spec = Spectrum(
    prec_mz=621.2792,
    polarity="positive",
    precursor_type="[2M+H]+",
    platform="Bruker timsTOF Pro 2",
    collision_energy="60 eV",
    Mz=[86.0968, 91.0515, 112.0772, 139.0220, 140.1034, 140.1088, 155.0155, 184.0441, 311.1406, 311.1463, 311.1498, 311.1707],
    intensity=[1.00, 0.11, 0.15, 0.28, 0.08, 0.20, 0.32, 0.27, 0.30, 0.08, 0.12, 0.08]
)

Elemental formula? C15H22N2O3S
Putative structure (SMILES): C1CCCN(C(=O)CCNS(=O)(=O)c2ccc(C)cc2)C1
